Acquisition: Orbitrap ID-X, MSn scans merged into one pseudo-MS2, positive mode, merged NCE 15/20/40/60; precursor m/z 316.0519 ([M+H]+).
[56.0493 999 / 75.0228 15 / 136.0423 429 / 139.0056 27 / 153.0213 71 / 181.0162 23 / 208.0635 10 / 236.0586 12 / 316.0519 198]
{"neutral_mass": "315.0444", "formula": "C12H14ClN3O3S", "smiles": "CS(=O)(=O)CCC(N)c1nc(-c2ccc(Cl)cc2)no1"}
